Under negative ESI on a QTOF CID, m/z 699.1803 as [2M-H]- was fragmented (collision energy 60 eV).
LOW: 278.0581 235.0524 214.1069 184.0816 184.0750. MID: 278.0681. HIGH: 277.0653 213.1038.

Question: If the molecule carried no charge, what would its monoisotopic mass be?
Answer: 350.0936
Question: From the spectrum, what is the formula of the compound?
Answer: C16H18N2O5S
Question: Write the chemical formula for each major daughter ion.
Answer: 277.0653 C13H13N2O3S-
Question: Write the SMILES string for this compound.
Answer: CC(=O)Nc1ccc(S(=O)(=O)N(C)CCC(=O)O)c2ccccc12
